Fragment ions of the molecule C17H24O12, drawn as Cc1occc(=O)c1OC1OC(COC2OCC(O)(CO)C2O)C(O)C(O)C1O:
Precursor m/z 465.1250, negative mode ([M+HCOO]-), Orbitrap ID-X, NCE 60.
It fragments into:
**Intermediate (5 to 30%)** 44.998,69.034,73.029,89.024,97.029,125.024
**Dominant (over 30%)** 59.014,71.014
